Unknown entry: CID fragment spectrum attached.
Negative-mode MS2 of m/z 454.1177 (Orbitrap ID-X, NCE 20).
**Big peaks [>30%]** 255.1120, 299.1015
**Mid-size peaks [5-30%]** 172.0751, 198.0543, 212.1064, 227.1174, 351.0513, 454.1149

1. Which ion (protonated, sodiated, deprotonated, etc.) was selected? [M-H]-
2. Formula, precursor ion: C23H21ClN3O5-
3. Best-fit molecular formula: C23H22ClN3O5
4. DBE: 14
5. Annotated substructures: carboxylic acid, amide, benzene ring, pyridine, aryl chloride
6. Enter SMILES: CCC(NC(=O)C(Cc1cc(=O)[nH]c2ccccc12)NC(=O)c1ccc(Cl)cc1)C(=O)O
